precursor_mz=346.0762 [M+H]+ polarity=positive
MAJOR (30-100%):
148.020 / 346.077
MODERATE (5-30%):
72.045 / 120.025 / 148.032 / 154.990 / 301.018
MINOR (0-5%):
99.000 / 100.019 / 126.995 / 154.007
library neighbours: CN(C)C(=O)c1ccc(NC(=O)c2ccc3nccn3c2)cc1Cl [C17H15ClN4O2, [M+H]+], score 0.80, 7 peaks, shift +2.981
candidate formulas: C10H13ClFN9S (+0.6 ppm), C8H15F4NO9 (+1.8 ppm), C17H13ClFN3O2 (+2.6 ppm); 94 CHNOPSFCl formulas within 10 ppm
formula: C17H13ClFN3O2
fragments: 301.018 C15H7ClFN2O2+; 148.020 C8H3FNO+; 120.025 C7H3FN+; 72.045 C3H6NO+
smiles: CN(C)C(=O)c1ccc(NC(=O)c2ccc(F)c(C#N)c2)cc1Cl
instrument: Bruker timsTOF Pro 2
collision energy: 20/40/60 eV combined
ccs: 185.6
